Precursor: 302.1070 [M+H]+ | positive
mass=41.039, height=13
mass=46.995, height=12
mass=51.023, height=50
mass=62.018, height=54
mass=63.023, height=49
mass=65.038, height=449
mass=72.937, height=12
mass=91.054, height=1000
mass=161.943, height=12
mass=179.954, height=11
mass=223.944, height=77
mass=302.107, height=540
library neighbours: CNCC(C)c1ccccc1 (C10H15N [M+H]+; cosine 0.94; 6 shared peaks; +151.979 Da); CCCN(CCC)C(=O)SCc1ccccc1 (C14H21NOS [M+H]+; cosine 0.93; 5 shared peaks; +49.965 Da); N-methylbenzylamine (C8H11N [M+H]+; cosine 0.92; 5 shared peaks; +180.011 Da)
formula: C14H15N5OS
fragments: 91.054 C7H7+, 62.018 C2H6S+
rdbe: 10
groups: alcohol, thioether, benzene ring, imidazole, pyrimidine
smiles: Nc1ncn(Cc2ccccc2)c2nc(SCCO)nc1-2
instrument: Orbitrap ID-X, MSn scans merged into one pseudo-MS2
collision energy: NCE 20/30/40/45/60 merged
